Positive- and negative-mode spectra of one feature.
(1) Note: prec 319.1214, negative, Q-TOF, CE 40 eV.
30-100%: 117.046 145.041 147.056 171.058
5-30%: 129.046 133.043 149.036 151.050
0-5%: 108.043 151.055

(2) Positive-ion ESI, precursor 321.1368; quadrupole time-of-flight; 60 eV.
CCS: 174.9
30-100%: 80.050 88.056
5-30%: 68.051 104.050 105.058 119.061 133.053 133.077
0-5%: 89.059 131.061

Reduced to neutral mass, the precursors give 320.1287 from 319.1214 as [M-H]-; 320.1295 from 321.1368 as [M+H]+.
Formula: C15H17FN4O3
Fragments: from the [M-H]- precursor, 171.058 C7H8FN2O2-; 149.036 C7H5N2O2-; 147.056 C8H7N2O-; 145.041 C8H5N2O-; 117.046 C7H5N2-
Smiles: NC(=O)C1CC(F)CN1CC(=O)N1CC(=O)Nc2ccccc21
Name: (2S,4R)-4-fluoro-1-[2-oxo-2-(3-oxo-1,2,3,4-tetrahydroquinoxalin-1-yl)ethyl]pyrrolidine-2-carboxamide
